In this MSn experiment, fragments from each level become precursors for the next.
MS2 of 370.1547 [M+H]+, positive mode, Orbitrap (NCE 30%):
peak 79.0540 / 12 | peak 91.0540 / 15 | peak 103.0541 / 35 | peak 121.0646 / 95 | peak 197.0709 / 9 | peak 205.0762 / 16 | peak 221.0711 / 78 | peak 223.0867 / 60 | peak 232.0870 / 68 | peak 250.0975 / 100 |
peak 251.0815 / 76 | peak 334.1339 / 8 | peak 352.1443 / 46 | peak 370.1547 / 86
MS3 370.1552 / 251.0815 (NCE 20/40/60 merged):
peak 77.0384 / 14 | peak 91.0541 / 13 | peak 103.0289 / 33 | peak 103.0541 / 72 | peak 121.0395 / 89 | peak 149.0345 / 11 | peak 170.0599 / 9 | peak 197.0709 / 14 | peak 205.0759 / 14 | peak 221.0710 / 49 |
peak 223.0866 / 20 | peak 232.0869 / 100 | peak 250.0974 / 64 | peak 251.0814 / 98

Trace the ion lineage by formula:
C23H20N3O2+, minus C8H9N gives C15H11N2O2+
Q: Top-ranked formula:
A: C23H19N3O2
Q: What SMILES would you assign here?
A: O1CC(c2ccccc2)N=C1c1cccc(C2=NC(c3ccccc3)CO2)n1
